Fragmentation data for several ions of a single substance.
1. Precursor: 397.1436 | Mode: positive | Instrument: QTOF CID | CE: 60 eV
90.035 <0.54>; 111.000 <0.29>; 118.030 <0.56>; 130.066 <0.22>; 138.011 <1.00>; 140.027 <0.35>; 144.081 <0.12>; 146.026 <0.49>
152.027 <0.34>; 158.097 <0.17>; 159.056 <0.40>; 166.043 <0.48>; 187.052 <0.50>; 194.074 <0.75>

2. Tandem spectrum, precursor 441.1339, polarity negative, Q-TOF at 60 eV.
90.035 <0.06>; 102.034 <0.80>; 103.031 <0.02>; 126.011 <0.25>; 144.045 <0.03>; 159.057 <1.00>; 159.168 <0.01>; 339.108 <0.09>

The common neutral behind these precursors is 396.1363 from 397.1436 as [M+H]+; 396.1357 from 441.1339 as [M+HCOO]-.
Formula: C21H21ClN4O2
Fragments: from the [M+HCOO]- precursor, 159.057 C9H7N2O-, 144.045 C9H6NO-, 126.011 C6H5ClN-, 102.034 C7H4N-, 90.035 C6H4N-
Smiles: Cc1nnc(-c2cccc(C(=O)NC3CCCN(c4ccccc4Cl)C3)c2)o1
